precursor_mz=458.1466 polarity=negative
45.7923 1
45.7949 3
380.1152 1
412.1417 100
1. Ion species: [M+HCOO]-
2. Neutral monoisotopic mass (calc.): 413.1488
3. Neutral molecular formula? C23H19N5O3
4. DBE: 17
5. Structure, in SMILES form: COC(=O)Nc1ccc(NC(=O)c2cn(-c3ccccc3)nc2-c2cccnc2)cc1
6. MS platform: Orbitrap ID-X
7. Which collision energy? NCE 15%
